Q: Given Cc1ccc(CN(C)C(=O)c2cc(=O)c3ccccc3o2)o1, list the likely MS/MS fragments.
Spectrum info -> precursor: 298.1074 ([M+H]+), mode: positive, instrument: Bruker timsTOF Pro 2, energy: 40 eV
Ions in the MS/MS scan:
(77.0391) 6 C6H5+, (91.0548) 8, (95.0496) 52 C6H7O+, (121.0289) 5 C7H5O2+, (124.0764) 6 C7H10NO+, (147.0448) 100 C9H7O2+, (163.0397) 5, (173.0240) 3 C10H5O3+, (176.0708) 5 C10H10NO2+, (202.0499) 2 C11H8NO3+, (204.0663) 32 C11H10NO3+, (227.0707) 3
